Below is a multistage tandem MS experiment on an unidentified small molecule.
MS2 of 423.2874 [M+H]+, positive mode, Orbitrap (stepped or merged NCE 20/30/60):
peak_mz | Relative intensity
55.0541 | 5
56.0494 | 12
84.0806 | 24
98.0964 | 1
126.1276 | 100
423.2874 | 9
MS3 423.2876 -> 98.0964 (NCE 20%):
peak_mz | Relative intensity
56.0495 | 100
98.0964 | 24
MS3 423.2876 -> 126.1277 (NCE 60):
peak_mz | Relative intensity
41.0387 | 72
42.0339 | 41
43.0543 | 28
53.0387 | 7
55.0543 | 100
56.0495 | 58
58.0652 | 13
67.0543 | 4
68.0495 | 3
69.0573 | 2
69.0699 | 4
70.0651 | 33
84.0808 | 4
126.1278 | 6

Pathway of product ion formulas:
C24H35N6O+ -(C18H23N5O)-> C6H12N+
C24H35N6O+ -(C16H19N5O)-> C8H16N+
- Elemental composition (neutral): C24H34N6O
- Assigned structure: c1(NC(=O)c2cccc(N3CCCN(C4CCN(C(C)C)CC4)CC3)n2)ccncc1
